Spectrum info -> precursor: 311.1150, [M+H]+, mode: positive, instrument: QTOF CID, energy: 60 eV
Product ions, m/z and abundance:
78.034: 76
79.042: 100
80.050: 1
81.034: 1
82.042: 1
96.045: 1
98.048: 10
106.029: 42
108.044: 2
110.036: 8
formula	C16H14N4O3
smiles	Cc1nnc(COc2ccc(NC(=O)c3ccncc3)cc2)o1
name	N-{4-[(5-methyl-1,3,4-oxadiazol-2-yl)methoxy]phenyl}pyridine-4-carboxamide
